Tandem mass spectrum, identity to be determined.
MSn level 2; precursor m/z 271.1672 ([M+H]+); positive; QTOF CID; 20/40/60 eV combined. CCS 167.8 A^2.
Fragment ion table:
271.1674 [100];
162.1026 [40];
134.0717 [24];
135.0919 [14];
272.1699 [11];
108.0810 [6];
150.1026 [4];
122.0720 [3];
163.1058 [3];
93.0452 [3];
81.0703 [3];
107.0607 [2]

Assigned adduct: [M+H]+. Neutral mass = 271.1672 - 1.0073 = 270.1599 Da.
Considering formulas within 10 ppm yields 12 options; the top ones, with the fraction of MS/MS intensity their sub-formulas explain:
C11H19FN6O -1.9 ppm, 88%
C14H18N6 +2.3 ppm, 88%
C13H23ClN4 -4.4 ppm, 31%
C8H20F2N6O2 -6.1 ppm, 35%
C13H22N2O4 +7.3 ppm, 25%
Parsimony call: C14H18N6 (+2.3 ppm, RDBE 9) beats C11H19FN6O, which covers the fragments equally but needs more heteroatom kinds.
Main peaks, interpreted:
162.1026 C9H12N3+, loss of C5H7N3
150.1026 C8H12N3+, loss of C6H7N3
135.0919 C8H11N2+, loss of C6H8N4
134.0717 C7H8N3+, loss of C7H11N3
122.0720 C6H8N3+, loss of C8H11N3
93.0452 C5H5N2+, loss of C9H14N4
Fragment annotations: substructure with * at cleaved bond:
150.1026 *N(*)c1ncnc2c1CCCC2
135.0919 *c1ncnc2c1CCCC2
122.0720 *CC(C*)c1n[nH]c(C)n1
Identity: 4-[3-(5-methyl-1H-1,2,4-triazol-3-yl)azetidin-1-yl]-5,6,7,8-tetrahydroquinazoline, C14H18N6, structure Cc1nc(C2CN(c3ncnc4c3CCCC4)C2)n[nH]1.
